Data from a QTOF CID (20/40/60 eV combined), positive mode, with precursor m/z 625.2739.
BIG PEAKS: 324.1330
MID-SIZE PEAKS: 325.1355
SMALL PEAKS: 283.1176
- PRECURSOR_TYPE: [2M+Na]+
- Neutral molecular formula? C16H19N3O3
